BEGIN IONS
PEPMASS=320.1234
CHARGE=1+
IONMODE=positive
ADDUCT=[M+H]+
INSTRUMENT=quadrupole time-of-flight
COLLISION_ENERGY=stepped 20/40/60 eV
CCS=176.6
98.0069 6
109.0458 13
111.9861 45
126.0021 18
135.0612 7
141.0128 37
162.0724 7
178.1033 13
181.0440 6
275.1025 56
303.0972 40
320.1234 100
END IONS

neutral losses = H3N (ammonia) to 303.0972, CH3NO (formamide (or NH3 + CO)) to 275.1025
formula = C16H18FN3OS
smiles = CC1CC(c2ccc(F)cc2)CN1C(=O)c1csc(CN)n1
